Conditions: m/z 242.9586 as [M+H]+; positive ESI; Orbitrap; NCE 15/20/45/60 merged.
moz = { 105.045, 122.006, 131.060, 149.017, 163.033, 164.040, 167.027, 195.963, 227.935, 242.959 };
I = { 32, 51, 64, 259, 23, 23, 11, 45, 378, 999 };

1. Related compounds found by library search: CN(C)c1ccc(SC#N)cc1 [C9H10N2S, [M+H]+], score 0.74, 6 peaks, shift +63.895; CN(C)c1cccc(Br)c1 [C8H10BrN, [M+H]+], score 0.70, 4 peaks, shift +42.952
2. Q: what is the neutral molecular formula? C8H7BrN2S
3. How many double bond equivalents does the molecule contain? 6
4. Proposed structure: CSc1nc2ccc(Br)cc2[nH]1
